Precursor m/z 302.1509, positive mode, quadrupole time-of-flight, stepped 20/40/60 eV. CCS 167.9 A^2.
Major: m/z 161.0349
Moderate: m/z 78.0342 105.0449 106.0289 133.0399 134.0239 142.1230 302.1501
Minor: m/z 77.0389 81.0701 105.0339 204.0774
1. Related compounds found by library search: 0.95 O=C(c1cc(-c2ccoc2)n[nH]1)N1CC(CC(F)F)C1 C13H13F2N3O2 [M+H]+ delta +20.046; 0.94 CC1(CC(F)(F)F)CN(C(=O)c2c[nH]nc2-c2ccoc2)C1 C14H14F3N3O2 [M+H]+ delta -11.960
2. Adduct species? [M+H]+
3. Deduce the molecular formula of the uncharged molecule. C16H19N3O3
4. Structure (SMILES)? O=C(c1cc(-c2ccoc2)n[nH]1)N1CCOCC1C1CCC1
